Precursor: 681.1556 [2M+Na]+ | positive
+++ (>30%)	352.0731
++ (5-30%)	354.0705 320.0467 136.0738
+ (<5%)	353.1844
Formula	C15H17ClFNO4
Smiles	COCC1(C(=O)O)CCCN1C(=O)c1ccc(C)c(Cl)c1F
Instrument	Bruker timsTOF Pro 2
Collision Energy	40 eV
Ccs	247.8
